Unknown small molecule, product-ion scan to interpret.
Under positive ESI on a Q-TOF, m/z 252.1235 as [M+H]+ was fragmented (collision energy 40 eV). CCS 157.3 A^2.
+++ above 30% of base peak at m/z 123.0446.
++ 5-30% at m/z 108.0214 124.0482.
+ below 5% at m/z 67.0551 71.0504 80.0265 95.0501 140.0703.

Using [M+H]+, the arithmetic 252.1235 - 1.0073 gives 251.1162 Da for M.
Entry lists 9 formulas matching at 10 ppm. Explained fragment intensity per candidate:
C13H17NO4 +1.9 ppm, 95%
C7H18N5O3P +6.0 ppm, 23%
C11H14FN5O -8.0 ppm, 88%
C11H14FN5O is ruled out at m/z 108.0214, a fragment that C13H17NO4 explains as C6H4O2+.
Most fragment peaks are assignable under C13H17NO4, so it is kept (+1.9 ppm, RDBE 6).
So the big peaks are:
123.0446 C7H7O2+, loss of C6H11NO2
108.0214 C6H4O2+, loss of C7H14NO2
95.0501 C6H7O+, loss of C7H11NO3
71.0504 C4H7O+, loss of C9H11NO3
67.0551 C5H7+, loss of C8H11NO4
Fragment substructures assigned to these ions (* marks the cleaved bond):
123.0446 *C(=O)c1ccoc1CC
108.0214 *Cc1occc1C(*)=O
95.0501 *c1ccoc1CC
67.0551 *CC1CC(*)C1
The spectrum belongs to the C13H17NO4 compound c1(CC)occc1C(=O)NC1CC(CC(=O)O)C1.
